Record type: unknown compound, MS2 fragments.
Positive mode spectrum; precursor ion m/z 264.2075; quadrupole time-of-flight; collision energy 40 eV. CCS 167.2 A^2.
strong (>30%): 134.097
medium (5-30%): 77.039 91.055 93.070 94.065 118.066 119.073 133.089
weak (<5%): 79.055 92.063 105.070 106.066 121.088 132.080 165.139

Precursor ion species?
[M+H]+
Based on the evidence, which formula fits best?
C15H25N3O
Translate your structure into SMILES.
N(C)(Cc1cccc(N(C)C)c1)C(=O)C(N)CCC
